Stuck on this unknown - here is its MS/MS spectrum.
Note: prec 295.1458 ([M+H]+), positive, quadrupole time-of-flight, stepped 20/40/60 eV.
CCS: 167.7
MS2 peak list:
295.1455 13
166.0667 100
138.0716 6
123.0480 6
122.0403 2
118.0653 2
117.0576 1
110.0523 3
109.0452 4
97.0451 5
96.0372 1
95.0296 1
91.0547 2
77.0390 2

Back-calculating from [M+H]+, 295.1458 - 1.0073 yields a neutral mass of 294.1385 Da.
25 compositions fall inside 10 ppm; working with C15H19FN2O3 (+1.9 ppm; RDBE 7).
Observed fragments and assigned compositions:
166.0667 C9H9FNO+, loss of C6H11NO2
138.0716 C8H9FN+, loss of C7H11NO3
123.0480 C7H6FN+, loss of C8H14NO3
109.0452 C7H6F+, loss of C8H14N2O3; fluorobenzyl
97.0451 C6H6F+, loss of C9H14N2O3
Fragment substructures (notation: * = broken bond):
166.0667 *C(=O)c1ccc(N(C)C)cc1F
138.0716 *c1ccc(N(C)C)cc1F
97.0451 *c1ccc(*)c(F)c1
Structure: CC1CN(C(=O)c2ccc(N(C)C)cc2F)CC1C(=O)O (C15H19FN2O3).
